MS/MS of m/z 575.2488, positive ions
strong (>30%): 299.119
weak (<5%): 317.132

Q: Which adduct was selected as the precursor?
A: [2M+Na]+
Q: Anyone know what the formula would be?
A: C15H20N2OS
Q: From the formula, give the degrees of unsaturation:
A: 7
Q: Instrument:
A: Bruker timsTOF Pro 2
Q: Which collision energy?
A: 20/40/60 eV combined
Q: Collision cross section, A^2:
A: 287.9
